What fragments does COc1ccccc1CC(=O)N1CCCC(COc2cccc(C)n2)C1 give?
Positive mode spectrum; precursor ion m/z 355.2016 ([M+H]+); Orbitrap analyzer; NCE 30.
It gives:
- large, over 30%: 98.0960 [C6H12N+]
- medium, 5 to 30%: 246.1489 [C15H20NO2+] 44.0492 [C2H6N+] 121.0643 [C8H9O+]
- small, up to 5%: 119.0600
